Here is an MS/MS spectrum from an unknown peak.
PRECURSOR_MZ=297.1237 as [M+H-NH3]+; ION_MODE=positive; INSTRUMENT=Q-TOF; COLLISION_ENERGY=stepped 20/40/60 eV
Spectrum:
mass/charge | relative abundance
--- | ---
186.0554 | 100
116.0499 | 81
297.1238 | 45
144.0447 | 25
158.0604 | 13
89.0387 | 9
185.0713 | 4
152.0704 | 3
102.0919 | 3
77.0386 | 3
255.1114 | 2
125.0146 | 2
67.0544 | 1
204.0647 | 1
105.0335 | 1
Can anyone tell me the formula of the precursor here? C17H17N2O3+
Can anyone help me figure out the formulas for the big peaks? 186.0554 C11H8NO2+, 185.0713 C11H9N2O+, 158.0604 C10H8NO+, 144.0447 C9H6NO+, 116.0499 C8H6N+
Formula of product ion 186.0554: C11H8NO2+
Can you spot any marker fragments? 77.0386 = phenyl
Q: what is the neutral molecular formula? C17H19N3O3
Number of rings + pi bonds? 10
Contained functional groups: amide; benzene ring
Structure, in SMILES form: Cc1oc(-c2ccccc2)nc1C(=O)NC1CCC(C(N)=O)C1
